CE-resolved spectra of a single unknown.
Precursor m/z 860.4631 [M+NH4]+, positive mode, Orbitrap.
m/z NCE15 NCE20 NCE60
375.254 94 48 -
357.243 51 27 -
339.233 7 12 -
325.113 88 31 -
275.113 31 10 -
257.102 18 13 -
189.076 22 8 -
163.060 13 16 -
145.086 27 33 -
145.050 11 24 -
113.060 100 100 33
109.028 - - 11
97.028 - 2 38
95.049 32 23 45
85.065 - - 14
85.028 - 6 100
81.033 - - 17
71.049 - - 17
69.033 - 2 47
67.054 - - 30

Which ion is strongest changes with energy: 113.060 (C6H9O2+) at the low end, 85.028 (C4H5O2+) at the high end.
What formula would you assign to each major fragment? 375.254 C23H35O4+; 357.243 C23H33O3+; 339.233 C23H31O2+; 325.113 C12H21O10+; 275.113 C12H19O7+; 257.102 C12H17O6+; 189.076 C8H13O5+; 163.060 C6H11O5+
Assigned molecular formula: C42H66O17
So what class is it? Lipids and lipid-like molecules > Steroids and steroid derivatives > Steroid lactones
Title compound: Echujin
SMILES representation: C1(C2CCC3(O)C4CCC5CC(OC6CC(OC)C(OC7OC(COC8OC(CO)C(O)C(O)C8O)C(O)C(O)C7O)C(C)O6)CCC5(C)C4CCC23C)=CC(=O)OC1
Natural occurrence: Nerium oleander
